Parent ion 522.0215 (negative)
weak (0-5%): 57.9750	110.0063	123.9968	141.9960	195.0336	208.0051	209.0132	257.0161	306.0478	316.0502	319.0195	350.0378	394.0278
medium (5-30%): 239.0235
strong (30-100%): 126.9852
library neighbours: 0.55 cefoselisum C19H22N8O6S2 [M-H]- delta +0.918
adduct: [M-H]-
formula: C19H17N5O7S3
fragments: 110.0063 C5H4NS-
class: Beta lactams
smiles: CON=C(C(=O)NC1C(=O)N2C(C(=O)O)=C(CSC(=O)c3ccco3)CSC12)c1csc(N)n1
name: Ceftiofur
instrument: Orbitrap ID-X
collision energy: NCE 20%
